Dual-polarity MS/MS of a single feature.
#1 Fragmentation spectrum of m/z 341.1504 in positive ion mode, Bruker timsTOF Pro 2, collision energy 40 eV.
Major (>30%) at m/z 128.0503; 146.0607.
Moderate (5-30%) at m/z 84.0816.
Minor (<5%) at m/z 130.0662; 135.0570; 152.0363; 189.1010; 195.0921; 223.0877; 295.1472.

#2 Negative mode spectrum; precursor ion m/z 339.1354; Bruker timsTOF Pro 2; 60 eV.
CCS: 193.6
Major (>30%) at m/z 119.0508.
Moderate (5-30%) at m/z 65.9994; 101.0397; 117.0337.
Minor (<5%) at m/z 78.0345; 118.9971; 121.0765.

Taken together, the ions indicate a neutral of 340.1431 from 341.1504 as [M+H]+; 340.1427 from 339.1354 as [M-H]-.
Formula	C19H20N2O4
Fragments	from the [M+H]+ precursor, 146.0607 C9H8NO+, 130.0662 C9H8N+, 128.0503 C9H6N+, 84.0816 C5H10N+
Smiles	n1cc(C(=O)N2CC(c3ccccc3)OCC2(C)C)ccc1C(=O)O
